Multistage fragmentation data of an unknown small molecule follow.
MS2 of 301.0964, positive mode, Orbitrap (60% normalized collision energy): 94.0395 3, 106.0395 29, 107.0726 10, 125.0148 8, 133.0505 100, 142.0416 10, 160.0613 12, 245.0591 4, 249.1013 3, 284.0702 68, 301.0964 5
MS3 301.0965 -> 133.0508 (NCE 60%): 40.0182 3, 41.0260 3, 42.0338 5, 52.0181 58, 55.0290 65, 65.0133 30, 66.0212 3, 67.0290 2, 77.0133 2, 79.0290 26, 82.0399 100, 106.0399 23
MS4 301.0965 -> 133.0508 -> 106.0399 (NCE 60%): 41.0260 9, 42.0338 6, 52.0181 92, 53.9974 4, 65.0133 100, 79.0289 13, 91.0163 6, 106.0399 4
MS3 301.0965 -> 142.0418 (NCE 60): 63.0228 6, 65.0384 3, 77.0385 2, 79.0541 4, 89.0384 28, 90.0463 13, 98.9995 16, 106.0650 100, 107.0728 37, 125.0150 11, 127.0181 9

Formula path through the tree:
C14H14ClN6+ -(C8H9ClN2)-> C6H5N4+ -(CHN)-> C5H4N3+
C14H14ClN6+ -(C7H5N5)-> C7H9ClN+
Fragmented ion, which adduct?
[M+H]+
Formula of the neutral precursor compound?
C14H13ClN6
SMILES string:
CNc1nc(Nc2ccc(C)c(Cl)c2)c2nccnc2n1
